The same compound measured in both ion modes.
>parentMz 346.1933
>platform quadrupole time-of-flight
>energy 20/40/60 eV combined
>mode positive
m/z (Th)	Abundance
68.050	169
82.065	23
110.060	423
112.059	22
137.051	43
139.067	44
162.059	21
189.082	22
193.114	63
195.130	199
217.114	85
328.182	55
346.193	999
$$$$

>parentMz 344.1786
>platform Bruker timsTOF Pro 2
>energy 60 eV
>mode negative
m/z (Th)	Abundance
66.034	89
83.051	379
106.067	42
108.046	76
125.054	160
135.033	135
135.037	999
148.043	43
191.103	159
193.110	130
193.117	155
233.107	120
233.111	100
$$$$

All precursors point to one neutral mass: 345.1860 from 346.1933 as [M+H]+, 345.1859 from 344.1786 as [M-H]-.
formula	C19H24FN3O2
fragments	from the [M+H]+ precursor, 217.114 C13H14FN2+, 195.130 C11H16FN2+, 193.114 C11H14FN2+, 110.060 C6H8NO+, 68.050 C4H6N+
smiles	C1CCCCN1c1ccc(F)cc1NC(=O)CCc1c(C)noc1C
